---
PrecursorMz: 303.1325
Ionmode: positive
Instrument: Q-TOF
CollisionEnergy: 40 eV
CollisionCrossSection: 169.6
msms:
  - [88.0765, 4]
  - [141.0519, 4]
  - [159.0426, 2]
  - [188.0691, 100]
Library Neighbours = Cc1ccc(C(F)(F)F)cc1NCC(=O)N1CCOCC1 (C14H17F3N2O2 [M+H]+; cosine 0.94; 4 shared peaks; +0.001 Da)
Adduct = [M+H]+
Formula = C14H17F3N2O2
Groups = amide, aniline nitrogen, benzene ring, morpholine, trifluoromethyl
Smiles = Cc1ccc(NCC(=O)N2CCOCC2)cc1C(F)(F)F
